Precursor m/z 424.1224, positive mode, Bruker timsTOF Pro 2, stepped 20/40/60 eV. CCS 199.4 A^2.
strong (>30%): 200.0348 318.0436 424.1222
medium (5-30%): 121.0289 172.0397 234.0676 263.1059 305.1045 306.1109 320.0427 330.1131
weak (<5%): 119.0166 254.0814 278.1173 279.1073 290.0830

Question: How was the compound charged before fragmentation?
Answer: [M+H]+
Question: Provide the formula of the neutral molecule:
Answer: C23H21NO5S
Question: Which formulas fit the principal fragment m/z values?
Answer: 330.1131 C21H16NO3+, 318.0436 C15H12NO5S+, 306.1109 C19H16NO3+, 305.1045 C19H15NO3+, 263.1059 C18H15O2+, 234.0676 C16H10O2+, 200.0348 C11H6NO3+, 172.0397 C10H6NO2+
Question: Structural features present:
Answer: lactam; sulfone; benzene ring
Question: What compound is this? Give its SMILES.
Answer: c12ccccc1oc1c(c2=O)C(c2ccc(CC)cc2)N(C2CCS(=O)(=O)C2)C1=O
